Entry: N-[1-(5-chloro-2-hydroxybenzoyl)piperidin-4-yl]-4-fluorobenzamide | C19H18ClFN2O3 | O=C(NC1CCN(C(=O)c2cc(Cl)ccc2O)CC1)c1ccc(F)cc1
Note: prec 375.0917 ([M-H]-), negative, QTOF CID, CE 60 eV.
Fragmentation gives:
95.030	100
126.996	72
221.109	16
125.987	14
170.001	13
138.036	12
151.991	10
236.047	8
